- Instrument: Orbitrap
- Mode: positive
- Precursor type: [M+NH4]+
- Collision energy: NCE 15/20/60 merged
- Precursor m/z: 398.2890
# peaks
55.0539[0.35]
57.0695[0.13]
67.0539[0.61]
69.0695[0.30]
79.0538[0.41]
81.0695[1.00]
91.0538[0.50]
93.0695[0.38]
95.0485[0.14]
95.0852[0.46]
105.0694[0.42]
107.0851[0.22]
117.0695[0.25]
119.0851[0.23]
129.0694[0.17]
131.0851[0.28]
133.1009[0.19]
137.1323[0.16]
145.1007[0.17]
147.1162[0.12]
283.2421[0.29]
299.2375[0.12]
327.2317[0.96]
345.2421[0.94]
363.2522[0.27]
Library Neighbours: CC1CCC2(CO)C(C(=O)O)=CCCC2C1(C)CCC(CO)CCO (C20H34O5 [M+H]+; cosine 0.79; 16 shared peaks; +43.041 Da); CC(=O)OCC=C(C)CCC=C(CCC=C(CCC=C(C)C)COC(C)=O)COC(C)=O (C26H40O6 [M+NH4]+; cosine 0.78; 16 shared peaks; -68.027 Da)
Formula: C22H36O5
Fragments: 345.2421 C22H33O3+, 327.2317 C22H31O2+, 105.0694 C8H9+, 95.0852 C7H11+, 91.0538 C7H7+, 81.0695 C6H9+, 79.0538 C6H7+, 67.0539 C5H7+
Rdbe: 5
Name: Limaprost
Smiles: CCCCC(C)CC(O)C=CC1C(O)CC(=O)C1CCCCC=CC(=O)O
